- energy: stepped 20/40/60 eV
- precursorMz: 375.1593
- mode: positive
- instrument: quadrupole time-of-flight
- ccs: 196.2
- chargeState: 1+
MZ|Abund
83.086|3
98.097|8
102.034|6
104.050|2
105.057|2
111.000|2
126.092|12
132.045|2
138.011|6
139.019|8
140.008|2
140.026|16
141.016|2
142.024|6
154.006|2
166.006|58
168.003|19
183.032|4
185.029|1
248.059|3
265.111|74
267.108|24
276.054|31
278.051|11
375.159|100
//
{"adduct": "[M+H]+", "formula": "C19H23ClN4O2", "smiles": "C1(c2nc(CNc3ccc(C(=O)N4CCCCC4C)c(Cl)c3)no2)CC1"}
